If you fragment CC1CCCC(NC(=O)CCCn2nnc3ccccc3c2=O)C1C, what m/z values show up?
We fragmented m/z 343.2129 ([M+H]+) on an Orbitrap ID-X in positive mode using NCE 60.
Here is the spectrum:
41.0384 / 0.05 = C3H5+; 43.0541 / 0.04 = C3H7+; 44.0129 / 0.15 = CH2NO+; 55.0540 / 0.08 = C4H7+; 68.0491 / 0.04 = C4H6N+; 69.0695 / 0.52 = C5H9+; 85.0756 / 0.60; 86.0596 / 1.00 = C4H8NO+; 105.0331 / 0.03; 121.0280 / 0.12; 132.0804 / 0.07 = C9H10N+; 143.0726 / 0.05; 160.0753 / 0.04; 170.0597 / 0.04; 188.0702 / 0.25; 195.1853 / 0.05
